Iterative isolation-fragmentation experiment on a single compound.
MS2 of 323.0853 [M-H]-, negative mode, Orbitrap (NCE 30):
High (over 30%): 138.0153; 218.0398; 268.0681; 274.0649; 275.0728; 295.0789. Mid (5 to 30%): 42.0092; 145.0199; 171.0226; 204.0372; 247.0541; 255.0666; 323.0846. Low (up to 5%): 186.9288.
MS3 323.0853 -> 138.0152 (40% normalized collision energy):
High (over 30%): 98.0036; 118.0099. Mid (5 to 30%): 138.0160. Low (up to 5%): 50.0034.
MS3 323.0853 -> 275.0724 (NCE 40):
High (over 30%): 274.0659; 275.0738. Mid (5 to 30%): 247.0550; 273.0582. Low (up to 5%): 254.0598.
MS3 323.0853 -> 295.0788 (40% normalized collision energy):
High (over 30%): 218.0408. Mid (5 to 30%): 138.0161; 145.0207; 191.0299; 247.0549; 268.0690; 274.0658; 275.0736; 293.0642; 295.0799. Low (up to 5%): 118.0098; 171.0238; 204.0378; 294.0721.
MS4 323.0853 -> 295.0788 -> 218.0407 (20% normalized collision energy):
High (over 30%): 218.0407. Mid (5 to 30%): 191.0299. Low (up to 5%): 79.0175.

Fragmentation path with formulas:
C16H9F2N6- -(FHN2)-> C16H8FN4-
C16H9F2N6- -(N2)-> C16H9F2N4-
Neutral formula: C16H10F2N6
Structure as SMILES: c1c(F)cc(F)cc1-c1[nH]ncc1-c1nnnn1-c1ccccc1
